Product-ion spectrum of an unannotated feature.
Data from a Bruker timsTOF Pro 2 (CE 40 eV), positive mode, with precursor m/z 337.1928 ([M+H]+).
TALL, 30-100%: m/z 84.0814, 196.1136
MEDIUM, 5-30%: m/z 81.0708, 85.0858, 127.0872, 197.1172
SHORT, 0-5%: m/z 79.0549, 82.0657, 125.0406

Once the [M+H]+ adduct is accounted for, M = 337.1928 - 1.0073 = 336.1855 Da.
Accurate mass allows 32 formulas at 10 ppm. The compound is C18H25FN2O3 (+1.8 ppm, 7 rings plus double bonds).
Interpreting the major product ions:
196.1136 C11H15FNO+, loss of C7H11NO2
127.0872 C6H11N2O+, loss of C12H15FO2
84.0814 C5H10N+, loss of C13H16FNO3
81.0708 C6H9+, loss of C12H17FN2O3
Product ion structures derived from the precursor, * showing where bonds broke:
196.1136 *N1CCCC1COc1ccc(F)cc1
127.0872 *CC1CCCN1C(=O)N*
84.0814 *CC1CCCN1*
81.0708 *C1CCC(*)CC1
Answer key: (2S)-2-[(4-fluorophenoxy)methyl]-N-[(1r,4r)-4-hydroxycyclohexyl]pyrrolidine-1-carboxamide (C18H25FN2O3); SMILES O=C(NC1CCC(O)CC1)N1CCCC1COc1ccc(F)cc1
